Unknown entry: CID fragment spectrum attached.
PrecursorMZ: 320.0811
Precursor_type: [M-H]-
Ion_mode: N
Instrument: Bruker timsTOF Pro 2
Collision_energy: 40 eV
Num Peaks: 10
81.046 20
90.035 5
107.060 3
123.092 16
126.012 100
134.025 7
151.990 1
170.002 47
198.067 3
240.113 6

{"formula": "C15H16ClN3O3", "smiles": "CC(C)n1ncc(C(=O)Nc2ccc(C(=O)O)c(Cl)c2)c1C"}
